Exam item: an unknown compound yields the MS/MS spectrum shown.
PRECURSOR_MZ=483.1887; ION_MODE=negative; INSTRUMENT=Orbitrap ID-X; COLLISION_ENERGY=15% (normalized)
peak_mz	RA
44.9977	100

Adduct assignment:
[M+HCOO]-
Proposed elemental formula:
C19H22F4N8
Resolved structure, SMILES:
CCc1ncnc(N(C)CC2CCN(c3ccc4nnc(C(F)(F)F)n4n3)CC2)c1F
